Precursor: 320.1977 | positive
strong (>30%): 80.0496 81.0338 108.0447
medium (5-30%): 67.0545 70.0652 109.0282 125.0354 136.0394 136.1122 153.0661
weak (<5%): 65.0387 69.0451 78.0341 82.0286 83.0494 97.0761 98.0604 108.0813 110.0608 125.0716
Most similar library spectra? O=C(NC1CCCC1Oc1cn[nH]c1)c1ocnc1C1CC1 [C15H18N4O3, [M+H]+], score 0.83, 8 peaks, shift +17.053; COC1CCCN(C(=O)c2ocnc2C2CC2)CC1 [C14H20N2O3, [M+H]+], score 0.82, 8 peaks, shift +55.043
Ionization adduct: [M+H]+
Monoisotopic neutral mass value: 319.1896
Which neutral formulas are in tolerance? C10H25N9OS (+0.5 ppm), C14H26FN3O4 (-1.0 ppm), C17H25N3O3 (+2.6 ppm), C12H25F4N3O2 (+6.7 ppm), C17H28ClF2N (+8.1 ppm); 17 CHNOPSFCl formulas within 10 ppm
Suggest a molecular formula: C17H25N3O3
Major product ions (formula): 153.0661 C7H9N2O2+, 136.0394 C7H6NO2+, 125.0354 C5H5N2O2+, 108.0447 C6H6NO+, 81.0338 C5H5O+, 80.0496 C5H6N+, 70.0652 C4H8N+, 67.0545 C5H7+
Name: 4-cyclopropyl-N-[(1R,2S)-2-(3-methoxypyrrolidin-1-yl)cyclopentyl]-1,3-oxazole-5-carboxamide
Top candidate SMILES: COC1CCN(C2CCCC2NC(=O)c2ocnc2C2CC2)C1
MS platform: Bruker timsTOF Pro 2
Which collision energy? 60 eV
CCS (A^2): 178.5
